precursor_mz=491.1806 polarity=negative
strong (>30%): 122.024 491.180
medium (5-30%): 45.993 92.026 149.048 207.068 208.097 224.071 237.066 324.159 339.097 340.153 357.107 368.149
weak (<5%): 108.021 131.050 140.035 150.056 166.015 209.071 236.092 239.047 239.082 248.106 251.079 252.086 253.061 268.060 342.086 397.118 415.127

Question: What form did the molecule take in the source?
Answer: [M-H]-
Question: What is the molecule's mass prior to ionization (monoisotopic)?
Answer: 492.1897
Question: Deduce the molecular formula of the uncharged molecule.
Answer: C27H28N2O7
Question: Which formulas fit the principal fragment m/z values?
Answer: 368.149 C21H22NO5-; 357.107 C18H17N2O6-; 339.097 C18H15N2O5-; 237.066 C14H9N2O2-; 208.097 C11H14NO3-; 122.024 C6H4NO2-; 92.026 C6H4O-; 45.993 NO2-
Question: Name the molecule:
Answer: cilnidipine
Question: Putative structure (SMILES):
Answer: COCCOC(=O)C1=C(C)NC(C)=C(C(=O)OCC=Cc2ccccc2)C1c1cccc([N+](=O)[O-])c1
Question: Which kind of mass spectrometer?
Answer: Orbitrap ID-X
Question: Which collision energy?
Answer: stepped or merged NCE 20/30/60
